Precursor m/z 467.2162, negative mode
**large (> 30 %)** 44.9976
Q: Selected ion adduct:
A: [M+HCOO]-
Q: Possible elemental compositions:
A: C23H29F3N2O2 (-0.3 ppm), C21H26N8O2 (+0.3 ppm), C19H39N2O2PS2 (-2.5 ppm), C17H34N4O6S (-4.5 ppm); 49 CHNOPSFCl formulas within 5 ppm
Q: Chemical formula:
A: C21H26N8O2
Q: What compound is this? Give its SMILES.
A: CCc1nnc2ccc(N3CC4CN(C(=O)Cn5cnc(C)c(C)c5=O)CC4C3)nn12
Q: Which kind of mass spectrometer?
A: Orbitrap ID-X
Q: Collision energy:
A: stepped or merged NCE 15/20/60
